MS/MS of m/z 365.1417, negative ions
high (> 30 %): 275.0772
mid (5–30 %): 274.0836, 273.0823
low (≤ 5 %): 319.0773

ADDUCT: [M-H]-
NEUTRAL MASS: 366.1492
FORMULA: C20H19FN4O2
FRAGMENTS: 319.0773 C18H10FN3O2-
RDBE: 13
SMILES: N#Cc1ccc(CNC(=O)N2CC3CC(C2)c2cccc(=O)n2C3)cc1F
INSTRUMENT: Bruker timsTOF Pro 2
COLLISION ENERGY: 20 eV
CCS: 191.2
